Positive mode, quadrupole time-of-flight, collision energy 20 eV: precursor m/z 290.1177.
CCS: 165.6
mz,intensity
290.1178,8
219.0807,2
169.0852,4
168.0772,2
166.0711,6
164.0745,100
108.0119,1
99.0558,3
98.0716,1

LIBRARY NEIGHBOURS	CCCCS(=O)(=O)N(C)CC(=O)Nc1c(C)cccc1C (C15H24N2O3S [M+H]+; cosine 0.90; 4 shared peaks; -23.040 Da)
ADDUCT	[M+H]+
CANDIDATE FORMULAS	C11H17ClFN5O (-0.5 ppm), C11H19N3O4S (+2.8 ppm), C12H20FN3S2 (+7.5 ppm); 33 CHNOPSFCl formulas within 10 ppm
FORMULA	C11H19N3O4S
FRAGMENTS	164.0745 C6H14NO2S+, 99.0558 C4H7N2O+
SMILES	CCCCS(=O)(=O)N(C)CC(=O)Nc1cc(C)on1
NAME	N-(5-methyl-1,2-oxazol-3-yl)-2-(N-methylbutane-1-sulfonamido)acetamide
